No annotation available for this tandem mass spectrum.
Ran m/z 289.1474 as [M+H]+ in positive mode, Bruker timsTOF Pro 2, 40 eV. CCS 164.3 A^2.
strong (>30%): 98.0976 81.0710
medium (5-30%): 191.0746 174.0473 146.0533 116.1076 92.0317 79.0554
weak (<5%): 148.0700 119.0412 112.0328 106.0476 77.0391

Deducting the [M+H]+ adduct from the precursor gives 289.1474 - 1.0073 = 288.1401 Da.
Tolerance 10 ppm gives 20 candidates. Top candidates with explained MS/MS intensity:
C13H22FN2O2P -0.6 ppm, 87%
C12H18F2N4O2 +1.2 ppm, 100%
C14H22ClFN2O -1.2 ppm, 89%
C15H17FN4O +5.2 ppm, 97%
C18H16N4 +9.1 ppm, 89%
Scoring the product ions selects C12H18F2N4O2 (mass error +1.2 ppm, RDBE 5).
Fragment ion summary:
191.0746 C6H9F2N4O+, loss of C6H10O
174.0473 C6H6F2N3O+, loss of C6H13NO
148.0700 C5H8F2N3+, loss of C7H11NO2
146.0533 C5H6F2N3+, loss of C7H13NO2
116.1076 C6H14NO+, loss of C6H5F2N3O
98.0976 C6H12N+, loss of C6H7F2N3O2
81.0710 C6H9+, loss of C6H10F2N4O2
Hence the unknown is O=C(Nc1cnn(CC(F)F)c1)NC1CCCCC1O, corresponding to C12H18F2N4O2.
